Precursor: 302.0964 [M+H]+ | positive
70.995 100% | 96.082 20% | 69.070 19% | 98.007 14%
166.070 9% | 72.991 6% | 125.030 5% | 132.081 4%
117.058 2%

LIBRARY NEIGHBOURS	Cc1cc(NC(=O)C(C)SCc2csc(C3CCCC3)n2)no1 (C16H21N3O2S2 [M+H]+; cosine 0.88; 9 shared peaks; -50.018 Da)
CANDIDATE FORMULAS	C8H15N9S2 (-0.2 ppm), C11H18ClF2NO4 (-0.4 ppm), C15H15N3O2S (+2.1 ppm), C8H12FN9OS (+7.2 ppm); 44 CHNOPSFCl formulas within 10 ppm
FORMULA	C15H15N3O2S
NAME	3-[(2-cyclopentyl-1,3-thiazol-4-yl)methyl]-2H,3H-[1,3]oxazolo[4,5-b]pyridin-2-one
SMILES	O=c1oc2cccnc2n1Cc1csc(C2CCCC2)n1
INSTRUMENT	Bruker timsTOF Pro 2
COLLISION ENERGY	60 eV
CCS	166.2
